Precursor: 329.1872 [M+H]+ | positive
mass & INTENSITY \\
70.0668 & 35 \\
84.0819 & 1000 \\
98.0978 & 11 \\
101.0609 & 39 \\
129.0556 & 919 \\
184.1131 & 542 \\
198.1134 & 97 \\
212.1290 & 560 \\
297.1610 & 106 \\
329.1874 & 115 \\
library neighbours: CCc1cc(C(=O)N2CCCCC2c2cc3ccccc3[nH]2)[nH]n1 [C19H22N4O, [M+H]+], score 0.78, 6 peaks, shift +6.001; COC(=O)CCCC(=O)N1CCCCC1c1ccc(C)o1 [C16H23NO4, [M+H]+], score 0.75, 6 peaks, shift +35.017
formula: C19H24N2O3
neutral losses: CH4O (methanol) to 297.1610
smiles: COC(=O)CC(C)C(=O)N1CCCCC1c1cc2ccccc2[nH]1
name: methyl 4-[2-(1H-indol-2-yl)piperidin-1-yl]-3-methyl-4-oxobutanoate
instrument: Bruker timsTOF Pro 2
collision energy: 20 eV
